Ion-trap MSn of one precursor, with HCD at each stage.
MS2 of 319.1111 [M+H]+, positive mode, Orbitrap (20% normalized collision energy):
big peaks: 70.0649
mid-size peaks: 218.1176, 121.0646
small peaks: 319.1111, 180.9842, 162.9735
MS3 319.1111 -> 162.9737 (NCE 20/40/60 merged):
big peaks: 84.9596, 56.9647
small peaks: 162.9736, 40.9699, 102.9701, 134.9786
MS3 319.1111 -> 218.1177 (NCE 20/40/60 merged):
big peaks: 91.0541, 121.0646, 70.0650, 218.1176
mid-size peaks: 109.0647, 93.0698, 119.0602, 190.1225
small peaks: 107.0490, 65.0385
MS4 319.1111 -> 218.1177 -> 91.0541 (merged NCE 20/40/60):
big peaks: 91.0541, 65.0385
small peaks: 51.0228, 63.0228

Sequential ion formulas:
C16H19N2O3S+ -(C3H3NOS)-> C13H16NO2+ -(C6H9NO2)-> C7H7+
Formula	C16H18N2O3S
Smiles	COc1ccccc1CC(=O)N1CCC(Oc2nccs2)C1
